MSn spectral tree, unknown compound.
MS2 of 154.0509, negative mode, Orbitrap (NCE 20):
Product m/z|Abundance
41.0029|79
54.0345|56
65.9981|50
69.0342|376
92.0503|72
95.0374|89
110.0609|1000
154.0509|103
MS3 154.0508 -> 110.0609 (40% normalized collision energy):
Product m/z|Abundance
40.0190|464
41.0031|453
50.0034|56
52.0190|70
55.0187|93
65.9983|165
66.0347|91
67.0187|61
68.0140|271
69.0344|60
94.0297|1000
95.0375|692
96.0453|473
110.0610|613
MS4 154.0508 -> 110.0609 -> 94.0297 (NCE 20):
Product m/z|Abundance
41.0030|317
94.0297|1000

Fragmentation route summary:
C7H8NO3- -(CO2)-> C6H8NO- -(CH4)-> C5H4NO-
1. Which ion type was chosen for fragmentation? [M-H]-
2. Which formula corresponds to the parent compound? C7H9NO3
3. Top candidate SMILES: CCc1onc(C)c1C(=O)O
